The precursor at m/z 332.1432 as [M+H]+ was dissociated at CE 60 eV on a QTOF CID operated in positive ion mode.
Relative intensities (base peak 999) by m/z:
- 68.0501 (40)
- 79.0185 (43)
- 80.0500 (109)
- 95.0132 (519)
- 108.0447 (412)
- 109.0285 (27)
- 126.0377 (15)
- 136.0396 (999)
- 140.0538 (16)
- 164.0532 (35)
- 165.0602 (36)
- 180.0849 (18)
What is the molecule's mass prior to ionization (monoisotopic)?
331.1354
Report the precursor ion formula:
C17H22N3O2S+
Base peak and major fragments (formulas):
136.0396 C7H6NO2+; 108.0447 C6H6NO+; 80.0500 C5H6N+
What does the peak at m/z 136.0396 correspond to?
C7H6NO2+
Which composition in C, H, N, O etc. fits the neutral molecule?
C17H21N3O2S
Total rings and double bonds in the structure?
9
Please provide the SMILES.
CCc1csc(C2CCCN(C(=O)c3ccc(=O)n(C)c3)C2)n1
